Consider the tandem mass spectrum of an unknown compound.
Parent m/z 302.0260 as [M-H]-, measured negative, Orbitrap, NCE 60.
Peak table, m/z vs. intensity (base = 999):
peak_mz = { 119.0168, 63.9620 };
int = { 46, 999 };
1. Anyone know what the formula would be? C12H14ClNO4S
2. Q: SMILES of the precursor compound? O=C(O)C(NS(=O)(=O)CC1CC1)c1ccc(Cl)cc1
